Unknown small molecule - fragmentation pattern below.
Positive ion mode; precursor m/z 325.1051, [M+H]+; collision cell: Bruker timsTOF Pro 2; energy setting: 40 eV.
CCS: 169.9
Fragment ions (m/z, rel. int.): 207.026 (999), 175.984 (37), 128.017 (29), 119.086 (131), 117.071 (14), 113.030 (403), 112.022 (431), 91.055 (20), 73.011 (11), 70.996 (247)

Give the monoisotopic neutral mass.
324.0966
Parent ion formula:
C15H21N2O2S2+
Main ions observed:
119.086 C9H11+, 113.030 C5H7NS+, 112.022 C5H6NS+
m/z 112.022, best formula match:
C5H6NS+
Precursor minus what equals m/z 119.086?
C6H10N2O2S2
Which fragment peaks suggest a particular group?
91.055 = benzyl/tropylium
So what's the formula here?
C15H20N2O2S2
What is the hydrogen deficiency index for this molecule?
7
What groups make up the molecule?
sulfonamide, benzene ring, thiazole
Top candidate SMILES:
Cc1ccc(C(C)N(C)S(=O)(=O)c2sc(C)nc2C)cc1
